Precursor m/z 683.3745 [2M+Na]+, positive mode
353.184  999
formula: C19H26N2O3
fragments: 353.184 C19H26N2NaO3+
instrument: Bruker timsTOF Pro 2
collision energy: 40 eV
ccs: 260.5
